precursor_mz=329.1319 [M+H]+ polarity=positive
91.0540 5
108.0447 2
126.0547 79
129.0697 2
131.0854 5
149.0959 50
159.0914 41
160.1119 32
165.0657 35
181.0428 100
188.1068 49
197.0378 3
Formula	C18H20N2O2S
Fragments	181.0428 C8H9N2OS+, 149.0959 C10H13O+, 131.0854 C10H11+, 91.0540 C7H7+
Smiles	COc1cccc(N(C)C(=S)Oc2ccc3c(c2)CCCC3)n1
Name	Liranaftate
Instrument	Orbitrap ID-X
Collision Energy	30% (normalized)
